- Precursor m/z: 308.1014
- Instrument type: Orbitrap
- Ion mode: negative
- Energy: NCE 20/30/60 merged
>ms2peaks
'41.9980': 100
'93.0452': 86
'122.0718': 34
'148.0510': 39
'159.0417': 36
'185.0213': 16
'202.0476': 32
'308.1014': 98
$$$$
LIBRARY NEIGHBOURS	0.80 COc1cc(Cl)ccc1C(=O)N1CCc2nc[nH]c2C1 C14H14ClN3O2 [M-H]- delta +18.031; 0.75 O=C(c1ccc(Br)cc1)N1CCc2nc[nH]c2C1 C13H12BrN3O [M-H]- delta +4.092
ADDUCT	[M-H]-
NEUTRAL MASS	309.1089
CANDIDATE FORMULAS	C13H11N9O (+0.1 ppm), C14H25Cl2NS (+0.6 ppm), C15H14F3N3O (-0.7 ppm), C7H18F3N5O3S (+1.4 ppm); 19 CHNOPSFCl formulas within 5 ppm
FORMULA	C15H14F3N3O
FRAGMENTS	148.0510 C7H6N3O-; 93.0452 C5H5N2-; 41.9980 CNO-
SMILES	O=C(Cc1cccc(C(F)(F)F)c1)N1CCc2nc[nH]c2C1
NAME	1-{1H,4H,5H,6H,7H-IMIDAZO[4,5-C]PYRIDIN-5-YL}-2-[3-(TRIFLUOROMETHYL)PHENYL]ETHAN-1-ONE
